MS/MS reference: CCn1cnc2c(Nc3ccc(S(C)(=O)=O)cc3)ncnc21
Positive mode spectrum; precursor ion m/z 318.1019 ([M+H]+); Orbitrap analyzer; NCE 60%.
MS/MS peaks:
peak_mz      I(rel) %
210.077      38
211.085      26
238.109      100
239.117      38
271.107      3
290.071      7
